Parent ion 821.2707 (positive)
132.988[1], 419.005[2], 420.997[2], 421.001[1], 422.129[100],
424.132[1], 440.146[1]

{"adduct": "[2M+Na]+", "neutral_mass": "399.1406", "formula": "C18H20F3N3O4", "instrument": "Bruker timsTOF Pro 2", "collision_energy": "40 eV", "ccs": "260.1"}
